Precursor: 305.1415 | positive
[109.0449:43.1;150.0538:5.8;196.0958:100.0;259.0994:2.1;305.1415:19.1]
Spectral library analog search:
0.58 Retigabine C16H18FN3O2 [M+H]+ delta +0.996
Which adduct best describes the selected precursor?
[M+H]+
Which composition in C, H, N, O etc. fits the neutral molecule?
C15H17FN4O2
What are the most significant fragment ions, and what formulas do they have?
196.0958 C8H12N4O2+, 150.0538 C6H6N4O+, 109.0449 C7H6F+
Which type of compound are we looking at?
Benzylamines
What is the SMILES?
CCOC(=O)Nc1ccc(NCc2ccc(F)cc2)nc1N
Compound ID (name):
Flupirtine
Instrument:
Orbitrap ID-X
CE:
20% (normalized)
